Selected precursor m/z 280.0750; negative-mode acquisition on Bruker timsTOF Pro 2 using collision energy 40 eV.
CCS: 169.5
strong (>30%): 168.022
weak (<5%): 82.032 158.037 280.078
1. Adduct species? [M-H]-
2. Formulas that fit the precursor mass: C14H16ClNO3 (+1.4 ppm), C12H18ClF2NS (+2.2 ppm), C10H9F2N7O (-4.9 ppm), C8H17ClN5O2P (+5.1 ppm), C9H16FN3O4S (-8.1 ppm); 32 CHNOPSFCl formulas within 10 ppm
3. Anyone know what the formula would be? C14H16ClNO3
4. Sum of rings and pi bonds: 7
5. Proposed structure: Cc1cc(Cl)cc(C(=O)NC2CCCC2C(=O)O)c1
